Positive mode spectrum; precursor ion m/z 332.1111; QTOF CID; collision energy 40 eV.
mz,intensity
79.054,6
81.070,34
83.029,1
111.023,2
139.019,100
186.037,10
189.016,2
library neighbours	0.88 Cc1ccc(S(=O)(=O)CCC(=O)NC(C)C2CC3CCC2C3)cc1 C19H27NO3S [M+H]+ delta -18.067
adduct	[M+H]+
candidate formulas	C15H16F3NO4 (+2.1 ppm), C10H17ClF3N5O2 (+4.6 ppm), C12H23ClFNO4S (+5.4 ppm), C13H13F4N5O (-5.4 ppm); 64 CHNOPSFCl formulas within 10 ppm
formula	C15H16F3NO4
smiles	O=C(NC1CCC(C(=O)O)CC1)c1ccc(F)cc1OC(F)F
